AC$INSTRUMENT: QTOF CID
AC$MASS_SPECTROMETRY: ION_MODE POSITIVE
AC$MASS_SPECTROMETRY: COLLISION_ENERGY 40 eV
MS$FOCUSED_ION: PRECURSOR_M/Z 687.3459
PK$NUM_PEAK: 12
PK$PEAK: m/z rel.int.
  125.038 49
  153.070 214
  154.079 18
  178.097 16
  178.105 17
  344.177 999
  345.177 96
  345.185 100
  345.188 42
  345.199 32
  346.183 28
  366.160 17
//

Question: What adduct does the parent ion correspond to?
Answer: [2M+H]+
Question: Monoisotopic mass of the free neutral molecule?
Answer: 343.1696
Question: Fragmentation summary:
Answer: 344.177 C19H23FN3O2+
Question: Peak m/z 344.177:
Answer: C19H23FN3O2+
Question: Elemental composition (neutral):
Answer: C19H22FN3O2
Question: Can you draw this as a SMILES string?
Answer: CCOc1ccc(CNC2CC(=O)N(C)C2c2cccnc2)cc1F
